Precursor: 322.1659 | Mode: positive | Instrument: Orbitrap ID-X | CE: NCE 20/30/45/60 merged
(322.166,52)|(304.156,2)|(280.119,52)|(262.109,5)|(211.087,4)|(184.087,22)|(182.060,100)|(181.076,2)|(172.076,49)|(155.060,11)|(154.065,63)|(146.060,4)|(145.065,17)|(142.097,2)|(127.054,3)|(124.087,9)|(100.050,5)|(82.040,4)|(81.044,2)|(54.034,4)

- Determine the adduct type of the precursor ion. [M+H]+
- Formulas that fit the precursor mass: C18H19N5O (-1.0 ppm), C10H21ClFN9 (-1.9 ppm), C15H28FNOS2 (-3.1 ppm); 12 CHNOPSFCl formulas within 5 ppm
- what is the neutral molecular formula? C18H19N5O
- Fragment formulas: 280.119 C15H14N5O+, 262.109 C15H12N5+, 182.060 C12H8NO+, 154.065 C11H8N+, 124.087 C6H10N3+
- Losses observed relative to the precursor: C3H6 (propene) to 280.119
- Assigned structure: CC(C)n1ncnc1CNC(=O)c1cncc(-c2ccccc2)c1
- Identified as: 5-phenyl-N-{[1-(propan-2-yl)-1H-1,2,4-triazol-5-yl]methyl}pyridine-3-carboxamide
